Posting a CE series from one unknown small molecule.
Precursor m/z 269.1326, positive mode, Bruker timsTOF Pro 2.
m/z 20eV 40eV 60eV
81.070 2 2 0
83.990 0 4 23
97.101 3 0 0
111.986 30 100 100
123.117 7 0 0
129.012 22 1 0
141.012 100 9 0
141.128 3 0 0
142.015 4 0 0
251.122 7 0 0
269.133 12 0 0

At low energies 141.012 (C5H5N2OS+) dominates the spectrum; 111.986 (C4H2NOS+) does so at high energies.
Adduct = [M+H]+
Fragments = 141.012 C5H5N2OS+; 129.012 C4H5N2OS+; 111.986 C4H2NOS+; 83.990 C3H2NS+
Formula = C13H20N2O2S
Smiles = C1(C(C)(C)C)OCCC1CNC(=O)c1cscn1
